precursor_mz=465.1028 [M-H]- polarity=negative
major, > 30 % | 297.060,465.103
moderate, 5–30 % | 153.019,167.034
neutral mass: 466.1111
candidate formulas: C18H14N10O6 (+0.6 ppm), C18H17ClF6N6 (-1.4 ppm), C21H22O12 (-2.3 ppm); 197 CHNOPSFCl formulas within 5 ppm
formula: C21H22O12
fragments: 297.060 C13H13O8-, 167.034 C8H7O4-, 153.019 C7H5O4-
smiles: OC1C(COC(=O)c2ccc(O)c(O)c2)OC(Oc2ccc(C(=O)O)cc2OC)C(O)C1O
instrument: Orbitrap ID-X
collision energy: 20% (normalized)
